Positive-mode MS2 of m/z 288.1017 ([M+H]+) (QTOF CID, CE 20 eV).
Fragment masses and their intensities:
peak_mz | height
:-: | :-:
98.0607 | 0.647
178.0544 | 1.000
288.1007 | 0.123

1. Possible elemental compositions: C11H23ClFNS2 (-0.1 ppm), C11H17N3O4S (+1.6 ppm), C11H15ClFN5O (-1.7 ppm), C17H12F3N (+7.8 ppm), C10H20Cl2FN3O (-8.1 ppm); 39 CHNOPSFCl formulas within 10 ppm
2. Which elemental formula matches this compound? C11H17N3O4S
3. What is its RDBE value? 5
4. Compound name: (2R,3S)-3-(3-cyclopropyl-1,2,4-oxadiazol-5-yl)-4-methanesulfonyl-2-methylmorpholine
5. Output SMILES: CC1OCCN(S(C)(=O)=O)C1c1nc(C2CC2)no1
